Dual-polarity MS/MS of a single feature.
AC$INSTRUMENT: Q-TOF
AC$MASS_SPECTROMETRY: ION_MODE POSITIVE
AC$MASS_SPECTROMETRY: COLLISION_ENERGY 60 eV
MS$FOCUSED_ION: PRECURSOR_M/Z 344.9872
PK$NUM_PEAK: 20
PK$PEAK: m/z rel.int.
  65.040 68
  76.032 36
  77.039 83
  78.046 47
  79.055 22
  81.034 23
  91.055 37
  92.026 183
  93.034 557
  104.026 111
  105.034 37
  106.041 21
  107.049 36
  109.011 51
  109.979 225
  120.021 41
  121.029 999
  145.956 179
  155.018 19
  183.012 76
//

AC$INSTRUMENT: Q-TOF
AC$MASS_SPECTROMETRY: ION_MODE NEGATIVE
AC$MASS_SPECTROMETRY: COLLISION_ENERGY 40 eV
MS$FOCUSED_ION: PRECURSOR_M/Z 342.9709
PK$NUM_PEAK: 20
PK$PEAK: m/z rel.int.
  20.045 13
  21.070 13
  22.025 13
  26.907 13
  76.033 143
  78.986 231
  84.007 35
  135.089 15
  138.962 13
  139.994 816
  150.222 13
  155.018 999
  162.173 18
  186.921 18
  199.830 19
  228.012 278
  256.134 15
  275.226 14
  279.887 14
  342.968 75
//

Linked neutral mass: 343.9799 from 344.9872 as [M+H]+, 343.9782 from 342.9709 as [M-H]-
1. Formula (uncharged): C13H10Cl2N2O3S
2. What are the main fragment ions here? from the [M-H]- precursor, 155.018 C7H7O2S-, 78.986 CH3O2S-, 76.033 C6H4-
3. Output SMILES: S(C)(=O)(=O)c1ccc(C(=O)Nc2ncc(Cl)cc2Cl)cc1
